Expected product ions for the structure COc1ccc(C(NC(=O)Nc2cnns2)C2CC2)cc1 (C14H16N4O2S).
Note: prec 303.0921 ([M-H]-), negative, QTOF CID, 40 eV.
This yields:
70.9836   56 | 71.9915   10 | 99.9974   100
CCS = 175.4
